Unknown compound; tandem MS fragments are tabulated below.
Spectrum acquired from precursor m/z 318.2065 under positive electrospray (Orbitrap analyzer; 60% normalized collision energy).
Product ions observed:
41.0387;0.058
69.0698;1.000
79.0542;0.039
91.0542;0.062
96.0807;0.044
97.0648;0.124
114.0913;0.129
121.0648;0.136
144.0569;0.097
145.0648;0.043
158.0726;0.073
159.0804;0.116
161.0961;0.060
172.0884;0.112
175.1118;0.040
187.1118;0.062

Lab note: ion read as [M+H]+, so M = 318.2065 - 1.0073 = 317.1992 Da.
Accurate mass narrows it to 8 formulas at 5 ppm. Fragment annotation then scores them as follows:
C19H27NO3 +0.4 ppm, 100%
C12H27N7OS -1.8 ppm, 73%
C14H28ClN5O +3.1 ppm, 63%
C16H28FNO4 -3.2 ppm, 63%
C13H28N5O2P +3.7 ppm, 78%
In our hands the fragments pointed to C19H27NO3: +0.4 ppm, RDBE 7.
Fragment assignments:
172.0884 C12H12O+, loss of C7H16NO2
159.0804 C11H11O+, loss of C8H17NO2
144.0569 C10H8O+, loss of C9H20NO2
121.0648 C8H9O+, loss of C11H19NO2
114.0913 C6H12NO+, loss of C13H16O2
97.0648 C6H9O+, loss of C13H19NO2
69.0698 C5H9+, loss of C14H19NO3
Portions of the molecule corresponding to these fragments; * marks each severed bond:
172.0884 *CC1(c2ccccc2*)CCOCC1
159.0804 *c1ccccc1C1(*)CCOCC1
114.0913 *NC(=O)C1CCCC1
97.0648 *C(=O)C1CCCC1
Hence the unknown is C1CCC(C(=O)NCC2(c3ccccc3OC)CCOCC2)C1, corresponding to C19H27NO3.
